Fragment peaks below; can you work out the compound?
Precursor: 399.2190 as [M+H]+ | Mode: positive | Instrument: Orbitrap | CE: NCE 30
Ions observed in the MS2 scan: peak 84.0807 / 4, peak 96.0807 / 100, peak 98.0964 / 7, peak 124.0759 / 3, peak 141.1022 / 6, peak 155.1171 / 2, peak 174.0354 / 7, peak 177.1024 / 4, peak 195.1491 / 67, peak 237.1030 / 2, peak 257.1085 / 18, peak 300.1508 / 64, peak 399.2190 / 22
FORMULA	C22H27FN4O2
SMILES	CN(C(=O)c1cc2cccnc2cc1F)C1CCN(CC(=O)N2CCCC2)CC1
